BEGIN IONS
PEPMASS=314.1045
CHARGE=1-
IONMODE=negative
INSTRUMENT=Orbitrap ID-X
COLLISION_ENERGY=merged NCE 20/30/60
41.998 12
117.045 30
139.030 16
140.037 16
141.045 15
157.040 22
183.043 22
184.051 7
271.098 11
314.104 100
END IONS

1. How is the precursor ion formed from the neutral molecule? [M-H]-
2. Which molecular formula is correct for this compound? C18H13N5O
3. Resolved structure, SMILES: c1cc(-c2nc(Cn3cnc4ccccc43)no2)c2[nH]ccc2c1
